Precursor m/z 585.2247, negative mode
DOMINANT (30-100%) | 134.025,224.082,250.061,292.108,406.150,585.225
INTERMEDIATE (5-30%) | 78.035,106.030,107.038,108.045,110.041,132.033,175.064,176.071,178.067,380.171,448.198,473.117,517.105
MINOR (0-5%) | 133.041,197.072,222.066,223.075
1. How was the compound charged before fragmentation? [M-H]-
2. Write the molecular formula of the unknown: C31H31FN6O5
3. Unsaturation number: 19
4. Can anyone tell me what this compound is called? Tyrosine kinase inhibitor
5. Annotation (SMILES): c1(NC(=O)C2(C(=O)Nc3ccc(Oc4ccnc5[nH]c(C(=O)NCCN6CCOCC6)cc45)cc3)CC2)ccc(F)cc1
6. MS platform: Orbitrap ID-X, MSn scans merged into one pseudo-MS2
7. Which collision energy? stepped or merged NCE 20/40/45/60
